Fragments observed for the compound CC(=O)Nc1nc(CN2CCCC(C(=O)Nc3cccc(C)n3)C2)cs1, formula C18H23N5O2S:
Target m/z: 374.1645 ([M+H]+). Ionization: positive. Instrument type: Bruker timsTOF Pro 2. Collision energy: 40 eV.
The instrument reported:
strong (>30%): 113.0172 [C4H5N2S+] 155.0278 [C6H7N2OS+] 109.0767 [C6H9N2+]
medium (5-30%): 203.1184 [C12H15N2O+] 224.0855 [C10H14N3OS+] 266.0966 [C12H16N3O2S+] 112.0763 [C6H10NO+] 96.0450 [C5H6NO+]
weak (<5%): 175.0873 [C10H11N2O+] 121.0766 [C7H9N2+] 196.0908 [C9H14N3S+] 238.1016 [C11H16N3OS+] 92.0503 [C6H6N+] 220.1448 [C12H18N3O+] 84.0815 [C5H10N+] 191.1182 [C11H15N2O+]
